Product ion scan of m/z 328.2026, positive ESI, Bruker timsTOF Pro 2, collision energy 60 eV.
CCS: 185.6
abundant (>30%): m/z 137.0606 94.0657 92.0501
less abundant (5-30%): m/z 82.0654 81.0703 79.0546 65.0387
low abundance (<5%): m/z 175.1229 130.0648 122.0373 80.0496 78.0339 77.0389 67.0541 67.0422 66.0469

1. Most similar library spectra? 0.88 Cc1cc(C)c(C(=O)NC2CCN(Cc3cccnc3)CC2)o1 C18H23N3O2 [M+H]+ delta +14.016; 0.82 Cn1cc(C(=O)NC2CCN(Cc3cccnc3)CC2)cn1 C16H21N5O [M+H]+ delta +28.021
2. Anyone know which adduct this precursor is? [M+H]+
3. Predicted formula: C19H25N3O2
4. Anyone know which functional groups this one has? amide; tertiary amine; pyridine; piperidine; furan
5. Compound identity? 5-ethyl-4-methyl-N-{1-[(pyridin-3-yl)methyl]piperidin-4-yl}furan-2-carboxamide
6. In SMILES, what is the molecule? CCc1oc(C(=O)NC2CCN(Cc3cccnc3)CC2)cc1C
